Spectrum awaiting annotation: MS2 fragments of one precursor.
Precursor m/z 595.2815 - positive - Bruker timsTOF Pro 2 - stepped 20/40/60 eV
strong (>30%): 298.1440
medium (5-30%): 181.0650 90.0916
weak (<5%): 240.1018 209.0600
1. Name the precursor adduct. [2M+H]+
2. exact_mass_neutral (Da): 297.1365
3. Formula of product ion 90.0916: C4H12NO+
4. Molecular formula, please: C18H19NO3
5. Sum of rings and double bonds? 10
6. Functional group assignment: amide; alcohol; benzene ring; furan
7. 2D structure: CC(CO)N(C)C(=O)Cc1cc2c(ccc3ccccc32)o1
